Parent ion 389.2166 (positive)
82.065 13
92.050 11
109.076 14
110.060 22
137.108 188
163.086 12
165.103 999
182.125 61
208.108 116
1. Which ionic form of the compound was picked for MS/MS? [M+H]+
2. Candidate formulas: C18H27F3N4O2 (+1.8 ppm), C17H33N4O2PS (+8.1 ppm), C17H35ClF2N2OS (-8.6 ppm); 70 CHNOPSFCl formulas within 10 ppm
3. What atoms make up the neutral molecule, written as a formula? C18H27F3N4O2
4. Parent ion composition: C18H28F3N4O2+
5. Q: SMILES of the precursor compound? c1(=O)[nH]nc(CC)c(CC)c1CNC(=O)NC(C1CCCCC1)C(F)(F)F
6. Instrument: Bruker timsTOF Pro 2
7. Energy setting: 40 eV
8. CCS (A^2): 195.2
